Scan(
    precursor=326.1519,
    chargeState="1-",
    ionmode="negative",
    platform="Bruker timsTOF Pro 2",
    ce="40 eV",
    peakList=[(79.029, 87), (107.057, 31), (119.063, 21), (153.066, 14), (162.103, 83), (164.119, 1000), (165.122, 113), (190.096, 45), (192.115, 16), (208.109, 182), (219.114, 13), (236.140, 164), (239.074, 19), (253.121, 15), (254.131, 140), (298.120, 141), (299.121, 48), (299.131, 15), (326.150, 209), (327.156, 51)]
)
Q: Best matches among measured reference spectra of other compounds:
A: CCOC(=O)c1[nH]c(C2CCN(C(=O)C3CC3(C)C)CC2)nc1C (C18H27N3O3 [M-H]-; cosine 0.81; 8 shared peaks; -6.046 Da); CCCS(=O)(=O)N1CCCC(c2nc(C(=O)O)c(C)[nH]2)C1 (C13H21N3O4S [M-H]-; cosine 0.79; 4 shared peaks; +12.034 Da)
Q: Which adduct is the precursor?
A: [M-H]-
Q: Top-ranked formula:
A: C15H22FN3O4
Q: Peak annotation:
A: 236.140 C12H18N3O2-; 208.109 C10H14N3O2-; 164.119 C9H14N3-
Q: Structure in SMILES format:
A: CCOC(=O)c1[nH]c(C2CCN(C(=O)OCCF)CC2)nc1C
